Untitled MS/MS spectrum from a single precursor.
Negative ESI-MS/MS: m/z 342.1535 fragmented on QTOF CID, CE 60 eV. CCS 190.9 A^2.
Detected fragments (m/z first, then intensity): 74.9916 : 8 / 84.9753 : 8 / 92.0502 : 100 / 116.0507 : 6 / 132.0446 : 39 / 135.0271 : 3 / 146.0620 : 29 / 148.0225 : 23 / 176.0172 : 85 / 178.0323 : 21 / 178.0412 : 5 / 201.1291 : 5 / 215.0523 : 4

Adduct [M-H]- -> M = 342.1535 + 1.0073 = 343.1608 Da
10 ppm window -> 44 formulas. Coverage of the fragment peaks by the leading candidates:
C20H25NO2S +0.5 ppm, 100%
C17H26FNO3S -2.8 ppm, 97%
C13H22FN7OS +5.0 ppm, 98%
C16H21N7S +8.3 ppm, 95%
Fragments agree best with C20H25NO2S, which has 9 rings plus double bonds and a +0.5 ppm error.
Taking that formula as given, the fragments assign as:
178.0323 C9H8NOS-, loss of C11H16O
176.0172 C9H6NOS-, loss of C11H18O
148.0225 C8H6NS-, loss of C12H18O2
146.0620 C9H8NO-, loss of C11H16OS
132.0446 C8H6NO-, loss of C12H18OS
92.0502 C6H6N-, loss of C14H18O2S
84.9753 C3HOS-, loss of C17H23NO
Cleaved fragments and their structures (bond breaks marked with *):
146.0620 *CCC(=O)Nc1ccccc1
132.0446 *CC(=O)Nc1ccccc1
92.0502 *Nc1ccccc1
Best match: 3-[(4-tert-butylphenyl)methanesulfinyl]-N-phenylpropanamide (C20H25NO2S), SMILES CC(C)(C)c1ccc(CS(=O)CCC(=O)Nc2ccccc2)cc1
